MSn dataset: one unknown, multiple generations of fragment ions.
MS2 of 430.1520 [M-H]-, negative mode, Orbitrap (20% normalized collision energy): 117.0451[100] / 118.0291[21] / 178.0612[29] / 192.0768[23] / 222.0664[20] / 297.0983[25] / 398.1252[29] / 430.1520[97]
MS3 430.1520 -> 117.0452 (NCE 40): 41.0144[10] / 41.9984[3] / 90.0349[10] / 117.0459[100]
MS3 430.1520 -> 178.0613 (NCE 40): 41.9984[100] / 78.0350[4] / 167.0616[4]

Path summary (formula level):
C23H20N5O4- -(C16H15N3O4)-> C7H5N2-
C23H20N5O4- -(C15H12N2O2)-> C8H8N3O2-
Q: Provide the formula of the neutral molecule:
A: C23H21N5O4
Q: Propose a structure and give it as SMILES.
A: COc1ccccc1C=NNC(=O)c1cccc(C(=O)NN=Cc2ccccc2OC)n1
